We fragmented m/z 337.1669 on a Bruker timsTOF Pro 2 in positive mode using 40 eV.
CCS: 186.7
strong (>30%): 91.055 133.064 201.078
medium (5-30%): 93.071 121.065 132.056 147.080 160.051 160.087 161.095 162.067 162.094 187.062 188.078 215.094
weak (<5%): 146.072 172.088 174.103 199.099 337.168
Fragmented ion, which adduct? [M+H]+. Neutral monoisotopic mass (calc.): 336.1586. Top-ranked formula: C19H20N4O2. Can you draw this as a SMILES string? COc1ccccc1CN(C(=O)c1cnc2c(c1)ncn2C)C1CC1. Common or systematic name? N-cyclopropyl-N-[(2-methoxyphenyl)methyl]-3-methyl-3H-imidazo[4,5-b]pyridine-6-carboxamide.
